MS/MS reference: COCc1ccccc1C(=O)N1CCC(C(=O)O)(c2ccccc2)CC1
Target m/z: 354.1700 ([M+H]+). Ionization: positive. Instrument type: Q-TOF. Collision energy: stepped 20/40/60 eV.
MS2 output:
91.0551 30 C7H7+
119.0501 34 C8H7O+
128.0630 4 C10H8+
146.0609 26 C9H8NO+
149.0605 70 C9H9O2+
158.0972 3 C11H12N+
278.1544 2 C19H20NO+
322.1450 100 C20H20NO3+
354.1706 13 C21H24NO4+
Collision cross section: 184.6
